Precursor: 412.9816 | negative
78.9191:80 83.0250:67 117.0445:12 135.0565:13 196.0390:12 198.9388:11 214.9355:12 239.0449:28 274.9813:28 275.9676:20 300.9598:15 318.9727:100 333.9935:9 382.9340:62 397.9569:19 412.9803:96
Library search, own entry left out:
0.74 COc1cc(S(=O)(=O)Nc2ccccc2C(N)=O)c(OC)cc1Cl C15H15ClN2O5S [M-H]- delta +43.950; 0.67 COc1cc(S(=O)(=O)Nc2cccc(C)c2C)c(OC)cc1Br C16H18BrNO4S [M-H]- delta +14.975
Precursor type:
[M-H]-
Write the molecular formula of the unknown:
C15H15BrN2O5S
What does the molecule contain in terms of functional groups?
amide, methoxy, aniline nitrogen, sulfonamide, benzene ring, aryl bromide
Structure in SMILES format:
O=C(N)c1ccccc1NS(=O)(=O)c1cc(OC)c(Br)cc1OC
What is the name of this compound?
2-(4-bromo-2,5-dimethoxybenzenesulfonamido)benzamide
Instrument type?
Bruker timsTOF Pro 2
Collision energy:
40 eV
CCS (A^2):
180.2
